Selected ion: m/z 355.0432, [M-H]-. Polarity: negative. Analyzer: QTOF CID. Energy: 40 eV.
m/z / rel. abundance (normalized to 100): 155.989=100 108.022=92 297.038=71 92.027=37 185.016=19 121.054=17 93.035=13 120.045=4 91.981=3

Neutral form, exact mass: 356.0501. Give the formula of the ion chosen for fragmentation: C14H15N2O5S2-. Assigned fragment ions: 297.038 C12H13N2O3S2-; 155.989 C6H4O3S-; 93.035 C6H5O-; 92.027 C6H4O-; 91.981 CH2NO2S-. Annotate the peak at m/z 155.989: C6H4O3S-. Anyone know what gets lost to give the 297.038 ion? C2H2O2. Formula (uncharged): C14H16N2O5S2. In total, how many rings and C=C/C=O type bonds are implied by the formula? 8. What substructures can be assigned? carboxylic acid, sulfonamide, benzene ring, thiazole. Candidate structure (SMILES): Cc1ncsc1CN(C)S(=O)(=O)c1ccc(OCC(=O)O)cc1.
